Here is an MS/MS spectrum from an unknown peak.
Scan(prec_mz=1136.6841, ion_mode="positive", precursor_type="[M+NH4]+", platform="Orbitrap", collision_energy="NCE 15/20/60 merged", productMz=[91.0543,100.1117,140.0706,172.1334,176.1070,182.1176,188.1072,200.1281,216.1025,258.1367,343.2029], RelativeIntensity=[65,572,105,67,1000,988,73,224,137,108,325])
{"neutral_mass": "1118.6515", "precursor_ion": "C60H94N7O14+", "fragments": "176.1070 C11H14NO+; 91.0543 C7H7+", "diagnostic_ions": "91.0543 = benzyl/tropylium", "formula": "C60H90N6O14", "rdbe": "19", "class": "Depsipeptides", "groups": "lactone, lactam, aniline nitrogen, benzene ring, morpholine", "smiles": "CC(C)CC1C(=O)OC(Cc2ccc(N3CCOCC3)cc2)C(=O)N(C)C(CC(C)C)C(=O)OC(C)C(=O)N(C)C(CC(C)C)C(=O)OC(Cc2ccc(N3CCOCC3)cc2)C(=O)N(C)C(CC(C)C)C(=O)OC(C)C(=O)N1C", "name": "Emodepside"}
